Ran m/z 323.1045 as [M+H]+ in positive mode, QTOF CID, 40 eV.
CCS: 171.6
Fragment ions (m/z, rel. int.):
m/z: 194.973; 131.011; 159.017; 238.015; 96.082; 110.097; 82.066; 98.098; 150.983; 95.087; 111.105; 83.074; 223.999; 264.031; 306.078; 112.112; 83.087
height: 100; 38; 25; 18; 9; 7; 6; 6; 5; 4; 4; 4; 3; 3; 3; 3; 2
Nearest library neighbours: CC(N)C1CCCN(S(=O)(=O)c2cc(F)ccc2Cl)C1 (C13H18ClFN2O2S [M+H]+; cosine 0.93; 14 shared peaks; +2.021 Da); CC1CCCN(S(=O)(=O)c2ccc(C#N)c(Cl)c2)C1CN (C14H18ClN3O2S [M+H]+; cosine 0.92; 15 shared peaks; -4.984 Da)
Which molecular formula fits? C13H17F3N2O2S
Inferred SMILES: CC1CCCN(S(=O)(=O)c2cc(F)c(F)c(F)c2)C1CN
